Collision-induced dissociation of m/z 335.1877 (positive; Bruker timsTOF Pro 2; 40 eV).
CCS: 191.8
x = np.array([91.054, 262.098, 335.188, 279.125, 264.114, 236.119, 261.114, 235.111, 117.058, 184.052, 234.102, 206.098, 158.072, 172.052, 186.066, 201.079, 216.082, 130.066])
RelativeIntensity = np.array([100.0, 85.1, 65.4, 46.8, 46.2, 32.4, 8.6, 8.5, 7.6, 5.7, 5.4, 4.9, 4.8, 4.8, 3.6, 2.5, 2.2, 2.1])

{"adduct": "[M+H]+", "neutral_losses": "C4H8 (butene) to 279.125", "formula": "C20H22N4O", "smiles": "CC(C)CNC(=O)c1cn(Cc2ccccc2)nc1-c1cccnc1"}
